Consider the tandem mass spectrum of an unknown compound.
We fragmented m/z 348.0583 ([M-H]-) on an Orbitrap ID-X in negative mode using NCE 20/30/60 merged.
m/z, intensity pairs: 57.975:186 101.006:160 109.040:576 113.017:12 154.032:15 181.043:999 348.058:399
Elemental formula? C16H16ClN3O2S. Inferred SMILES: O=C(Cc1csc(NC(=O)C2CC2)n1)NCc1ccc(Cl)cc1. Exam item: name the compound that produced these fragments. N-[4-({[(4-chlorophenyl)methyl]carbamoyl}methyl)-1,3-thiazol-2-yl]cyclopropanecarboxamide.
